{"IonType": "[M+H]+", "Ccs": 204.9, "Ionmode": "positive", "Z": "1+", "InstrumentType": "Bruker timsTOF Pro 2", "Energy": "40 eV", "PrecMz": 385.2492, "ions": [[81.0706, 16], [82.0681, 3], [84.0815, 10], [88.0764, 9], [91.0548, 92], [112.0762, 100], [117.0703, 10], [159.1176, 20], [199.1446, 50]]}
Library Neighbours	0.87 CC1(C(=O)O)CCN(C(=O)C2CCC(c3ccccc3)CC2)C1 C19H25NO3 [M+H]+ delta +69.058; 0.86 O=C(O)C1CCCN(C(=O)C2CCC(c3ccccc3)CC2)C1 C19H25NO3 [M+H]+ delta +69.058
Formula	C23H32N2O3
Fragments	199.1446 C10H19N2O2+; 159.1176 C12H15+; 117.0703 C9H9+; 112.0762 C6H10NO+; 91.0548 C7H7+; 88.0764 C4H10NO+; 84.0815 C5H10N+; 81.0706 C6H9+
Groups	amide, benzene ring, piperidine, morpholine
Smiles	C1CN(C(=O)C2CCC(c3ccccc3)CC2)CCC1C(=O)N1CCOCC1
Name	4-[1-(4-phenylcyclohexanecarbonyl)piperidine-4-carbonyl]morpholine
